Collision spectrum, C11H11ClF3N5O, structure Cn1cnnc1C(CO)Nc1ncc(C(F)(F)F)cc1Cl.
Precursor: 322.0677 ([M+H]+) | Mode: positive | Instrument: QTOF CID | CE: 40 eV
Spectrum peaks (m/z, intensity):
221.0092	100	C8H5ClF3N2+
84.0563	61	C3H6N3+
179.9827	58	C6H2ClF3N+
239.0197	17	C8H7ClF3N2O+
197.9930	6
268.0808	5	C11H9F3N5+
304.0574	4	C11H10ClF3N5+
97.0640	3
